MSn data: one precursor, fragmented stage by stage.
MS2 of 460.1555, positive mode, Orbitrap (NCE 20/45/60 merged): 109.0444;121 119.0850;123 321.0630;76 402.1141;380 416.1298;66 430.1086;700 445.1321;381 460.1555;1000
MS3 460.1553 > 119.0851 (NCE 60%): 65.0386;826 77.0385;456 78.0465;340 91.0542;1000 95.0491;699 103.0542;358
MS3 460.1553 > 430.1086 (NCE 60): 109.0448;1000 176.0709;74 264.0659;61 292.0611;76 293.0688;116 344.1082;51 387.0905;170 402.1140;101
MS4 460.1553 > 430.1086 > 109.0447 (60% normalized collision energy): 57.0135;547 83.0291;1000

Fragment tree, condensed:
C27H23FNO5+ -(C2H6)-> C25H17FNO5+ -(C18H11NO5)-> C7H6F+
Adduct	[M+H]+
Formula	C27H22FNO5
Name	KRN5
Smiles	COc1ccc2c(Cc3ccccc3F)c3n(c(=O)c2c1OC)CCc1cc2c(cc1-3)OCO2
